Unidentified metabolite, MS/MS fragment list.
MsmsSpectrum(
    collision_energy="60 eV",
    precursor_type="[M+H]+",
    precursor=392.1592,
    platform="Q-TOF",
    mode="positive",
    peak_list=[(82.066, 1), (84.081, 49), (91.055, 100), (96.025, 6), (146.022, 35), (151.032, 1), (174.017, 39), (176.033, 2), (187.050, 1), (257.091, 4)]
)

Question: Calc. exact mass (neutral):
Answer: 391.1508
Question: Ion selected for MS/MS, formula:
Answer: C20H21F3N3O2+
Question: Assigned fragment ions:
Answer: 257.091 C12H12F3N2O+, 174.017 C7H3F3NO+, 146.022 C6H3F3N+, 91.055 C7H7+, 84.081 C5H10N+
Question: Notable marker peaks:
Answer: 91.055 = benzyl/tropylium; 84.081 = tetrahydropyridinium (piperidine type)
Question: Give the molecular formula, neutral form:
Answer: C20H20F3N3O2
Question: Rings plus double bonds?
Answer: 11
Question: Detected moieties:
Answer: amide, benzene ring, pyridine, piperidine, trifluoromethyl
Question: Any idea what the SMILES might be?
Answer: O=C(NC1CCCN(C(=O)Cc2ccccc2)C1)c1cccnc1C(F)(F)F
